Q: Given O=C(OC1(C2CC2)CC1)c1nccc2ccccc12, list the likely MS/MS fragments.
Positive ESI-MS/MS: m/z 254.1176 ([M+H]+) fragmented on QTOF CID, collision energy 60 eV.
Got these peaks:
128.0499 100 C9H6N+
77.0385 54 C6H5+
101.0388 47
79.0544 16 C6H7+
75.0231 9
102.0338 8
74.0158 2
Collision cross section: 156.5
